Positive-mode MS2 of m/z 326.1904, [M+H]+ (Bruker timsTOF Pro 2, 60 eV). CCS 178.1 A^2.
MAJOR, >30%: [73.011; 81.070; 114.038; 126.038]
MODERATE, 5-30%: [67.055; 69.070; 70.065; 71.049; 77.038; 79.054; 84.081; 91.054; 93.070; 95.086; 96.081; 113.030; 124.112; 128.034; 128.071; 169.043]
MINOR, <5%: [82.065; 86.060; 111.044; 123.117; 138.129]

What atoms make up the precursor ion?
C16H28N3O2S+
State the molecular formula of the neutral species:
C16H27N3O2S
What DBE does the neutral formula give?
5
Structure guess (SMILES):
C1CCC(CO)(CC(C)C)N1C(=O)NCCc1ncc(C)s1
Which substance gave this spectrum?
2-(hydroxymethyl)-N-[2-(5-methyl-1,3-thiazol-2-yl)ethyl]-2-(2-methylpropyl)pyrrolidine-1-carboxamide
